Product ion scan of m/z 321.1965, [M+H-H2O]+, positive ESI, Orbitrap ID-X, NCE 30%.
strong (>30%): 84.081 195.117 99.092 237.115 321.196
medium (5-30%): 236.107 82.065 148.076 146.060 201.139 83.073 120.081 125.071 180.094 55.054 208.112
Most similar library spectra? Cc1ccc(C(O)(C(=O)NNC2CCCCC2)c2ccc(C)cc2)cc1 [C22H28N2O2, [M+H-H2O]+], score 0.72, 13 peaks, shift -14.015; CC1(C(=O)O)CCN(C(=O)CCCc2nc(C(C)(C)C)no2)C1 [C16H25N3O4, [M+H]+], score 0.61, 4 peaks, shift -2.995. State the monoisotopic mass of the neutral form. 338.1994. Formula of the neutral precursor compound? C21H26N2O2. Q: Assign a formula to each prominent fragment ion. 237.115 C16H15NO+, 236.107 C16H14NO+, 195.117 C15H15+, 99.092 C5H11N2+, 84.081 C5H10N+. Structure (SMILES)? c1c(C)cccc1C(O)(C(=O)NN1CCCCC1)c1cccc(C)c1.
